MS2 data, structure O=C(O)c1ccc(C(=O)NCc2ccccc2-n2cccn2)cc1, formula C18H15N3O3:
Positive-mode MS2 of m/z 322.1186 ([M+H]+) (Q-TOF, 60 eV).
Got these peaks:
{"mz_values": [77.039, 103.055, 117.058, 121.029, 128.056, 130.066, 156.069, 157.076],
 "intensity_values": [111, 280, 362, 82, 99, 999, 84, 117],
 "label": ["C6H5+", "", "C8H7N+", "C7H5O2+", "", "", "C10H8N2+", "C10H9N2+"]}
